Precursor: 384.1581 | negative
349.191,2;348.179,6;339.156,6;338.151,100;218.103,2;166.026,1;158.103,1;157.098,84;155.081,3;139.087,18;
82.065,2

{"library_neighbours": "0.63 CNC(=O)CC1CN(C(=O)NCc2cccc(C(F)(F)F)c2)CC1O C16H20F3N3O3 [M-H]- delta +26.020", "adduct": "[M+HCOO]-", "formula": "C16H22FN3O4", "smiles": "CNC(=O)CC1CN(C(=O)NCc2c(F)cccc2OC)CC1O", "instrument": "Bruker timsTOF Pro 2", "collision_energy": "stepped 20/40/60 eV", "ccs": "199.1"}
